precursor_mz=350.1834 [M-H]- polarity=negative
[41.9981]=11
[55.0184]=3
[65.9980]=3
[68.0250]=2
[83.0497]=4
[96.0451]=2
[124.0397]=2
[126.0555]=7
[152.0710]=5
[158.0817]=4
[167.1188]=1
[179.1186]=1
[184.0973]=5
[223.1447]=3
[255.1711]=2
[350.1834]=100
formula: C16H25N5O4
smiles: C1(C)CC(NC(=O)C2(OC)CCCOC2)CCN1C(=O)c1cn[nH]n1
instrument: Orbitrap ID-X
collision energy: NCE 20/60 merged
